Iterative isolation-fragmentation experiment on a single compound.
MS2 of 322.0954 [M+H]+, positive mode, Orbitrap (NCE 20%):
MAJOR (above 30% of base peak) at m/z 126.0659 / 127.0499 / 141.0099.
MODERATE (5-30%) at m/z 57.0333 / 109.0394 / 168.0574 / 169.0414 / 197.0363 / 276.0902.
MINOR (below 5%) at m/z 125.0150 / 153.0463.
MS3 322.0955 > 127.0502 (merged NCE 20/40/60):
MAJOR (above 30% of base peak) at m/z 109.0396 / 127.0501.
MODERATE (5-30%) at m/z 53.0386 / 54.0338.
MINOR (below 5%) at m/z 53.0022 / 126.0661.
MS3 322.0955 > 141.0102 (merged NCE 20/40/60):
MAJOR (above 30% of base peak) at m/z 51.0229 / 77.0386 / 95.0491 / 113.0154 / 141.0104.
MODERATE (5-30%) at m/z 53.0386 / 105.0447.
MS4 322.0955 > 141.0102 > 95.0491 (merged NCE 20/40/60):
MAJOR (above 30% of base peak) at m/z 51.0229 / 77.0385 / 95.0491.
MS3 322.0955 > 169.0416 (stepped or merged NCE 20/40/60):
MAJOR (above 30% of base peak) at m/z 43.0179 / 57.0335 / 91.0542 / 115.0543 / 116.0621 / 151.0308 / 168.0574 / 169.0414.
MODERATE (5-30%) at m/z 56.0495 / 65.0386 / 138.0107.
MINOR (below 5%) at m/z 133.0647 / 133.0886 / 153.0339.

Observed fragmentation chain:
C15H17ClN3O3+ -(C8H11N3O2)-> C7H6ClO+
C15H17ClN3O3+ -(C6H7N3O2)-> C9H10ClO+
{"formula": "C15H16ClN3O3", "smiles": "CCC(NC(=O)c1cc(C)[nH]n1)(C(=O)O)c1ccc(Cl)cc1"}
